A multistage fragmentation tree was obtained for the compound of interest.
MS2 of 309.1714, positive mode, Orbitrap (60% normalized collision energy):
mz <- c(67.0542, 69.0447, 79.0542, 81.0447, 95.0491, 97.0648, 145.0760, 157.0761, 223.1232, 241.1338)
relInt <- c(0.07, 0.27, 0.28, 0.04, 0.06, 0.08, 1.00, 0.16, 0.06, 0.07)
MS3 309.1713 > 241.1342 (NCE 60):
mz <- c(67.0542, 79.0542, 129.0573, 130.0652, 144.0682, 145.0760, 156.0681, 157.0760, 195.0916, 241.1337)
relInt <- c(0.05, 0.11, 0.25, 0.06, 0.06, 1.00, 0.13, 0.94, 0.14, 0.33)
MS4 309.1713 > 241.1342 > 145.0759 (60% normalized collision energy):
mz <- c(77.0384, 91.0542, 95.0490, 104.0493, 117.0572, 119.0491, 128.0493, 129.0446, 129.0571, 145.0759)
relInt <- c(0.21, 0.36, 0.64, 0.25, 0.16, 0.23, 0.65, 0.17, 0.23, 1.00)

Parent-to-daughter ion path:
C18H21N4O+ -(C3H4N2)-> C15H17N2O+ -(C6H8O)-> C9H9N2+
- which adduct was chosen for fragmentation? [M+H]+
- Formula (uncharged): C18H20N4O
- Best-matching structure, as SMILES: OC1CC(Cn2cccn2)CC1Nc1ccnc2ccccc12
